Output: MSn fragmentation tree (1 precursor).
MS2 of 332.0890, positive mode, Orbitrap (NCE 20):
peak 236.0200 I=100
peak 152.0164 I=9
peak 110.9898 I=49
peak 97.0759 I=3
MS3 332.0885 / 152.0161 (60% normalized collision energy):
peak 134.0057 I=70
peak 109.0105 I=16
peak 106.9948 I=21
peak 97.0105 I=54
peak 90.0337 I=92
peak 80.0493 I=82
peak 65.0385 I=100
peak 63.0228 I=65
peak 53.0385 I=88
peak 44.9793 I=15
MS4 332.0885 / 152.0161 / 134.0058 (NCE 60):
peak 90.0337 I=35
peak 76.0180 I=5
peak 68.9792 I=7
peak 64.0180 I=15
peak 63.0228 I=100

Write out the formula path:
C16H18N3OS2+, minus C9H12N2S gives C7H6NOS+, minus H2O gives C7H4NS+
Give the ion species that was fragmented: [M+H]+
Anyone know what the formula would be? C16H17N3OS2
Elucidated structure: Cc1cc(C)n(C(CNC(=O)c2cccs2)c2cccs2)n1
